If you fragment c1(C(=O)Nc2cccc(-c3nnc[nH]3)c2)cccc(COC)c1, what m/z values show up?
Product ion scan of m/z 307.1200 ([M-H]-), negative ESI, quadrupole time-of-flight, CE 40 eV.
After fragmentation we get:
+++ > 30 %: 185.047
++ 5–30 %: 142.041,157.040,265.098,276.102,307.121
+ ≤ 5 %: 158.059,279.117
